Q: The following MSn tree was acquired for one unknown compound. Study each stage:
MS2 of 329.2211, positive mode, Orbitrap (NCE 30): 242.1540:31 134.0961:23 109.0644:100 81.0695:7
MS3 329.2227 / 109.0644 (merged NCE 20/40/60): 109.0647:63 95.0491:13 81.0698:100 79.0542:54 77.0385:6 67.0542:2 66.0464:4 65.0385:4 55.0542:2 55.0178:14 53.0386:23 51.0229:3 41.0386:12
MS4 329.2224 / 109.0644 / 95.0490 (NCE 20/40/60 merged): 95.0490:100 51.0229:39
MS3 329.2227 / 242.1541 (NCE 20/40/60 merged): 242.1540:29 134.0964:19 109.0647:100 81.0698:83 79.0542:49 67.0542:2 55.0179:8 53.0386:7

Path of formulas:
C20H29N2O2+, minus C13H20N2O gives C7H9O+, minus CH2 gives C6H7O+
C20H29N2O2+, minus C4H9NO gives C16H20NO+
{"adduct": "[M+H]+", "formula": "C20H28N2O2", "smiles": "Cc1cccc(C(CNC(=O)C2C3CCCC32)N2CCOCC2)c1"}
